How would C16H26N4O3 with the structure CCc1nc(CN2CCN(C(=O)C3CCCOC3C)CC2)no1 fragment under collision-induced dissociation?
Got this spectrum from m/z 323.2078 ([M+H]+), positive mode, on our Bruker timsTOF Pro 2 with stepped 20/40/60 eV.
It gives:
323.208	999	C16H27N4O3+
279.182	42	C14H23N4O2+
225.161	275	C12H21N2O2+
222.125	21	C11H16N3O2+
197.141	669	C9H17N4O+
167.094	90	C7H11N4O+
125.071	71	C6H9N2O+
123.056	60	C6H7N2O+
99.092	669	C5H11N2+
99.081	229	C6H11O+
97.076	47	C5H9N2+
84.068	29	C4H8N2+
81.070	45	C6H9+
79.054	28	C6H7+
70.065	81	C4H8N+
